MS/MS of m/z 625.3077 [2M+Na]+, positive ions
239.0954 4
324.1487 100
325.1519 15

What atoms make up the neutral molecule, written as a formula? C17H20FN3O. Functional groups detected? urea, benzene ring, pyridine, aryl fluoride. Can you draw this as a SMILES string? CC(C)NC(=O)N(C)C(c1cccc(F)c1)c1ccccn1. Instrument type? Bruker timsTOF Pro 2. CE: 20/40/60 eV combined. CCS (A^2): 240.4.
